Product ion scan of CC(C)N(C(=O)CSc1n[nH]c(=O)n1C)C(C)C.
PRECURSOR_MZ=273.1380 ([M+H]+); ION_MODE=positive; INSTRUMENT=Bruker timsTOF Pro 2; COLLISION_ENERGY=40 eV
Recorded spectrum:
strong (>30%): 74.0062 144.0229 172.0182
medium (5-30%): 71.0244 100.1125 102.1281 128.0275 130.0083 131.0150 171.0339
weak (<5%): 90.0011 100.0506 100.0755 127.0627 132.0484
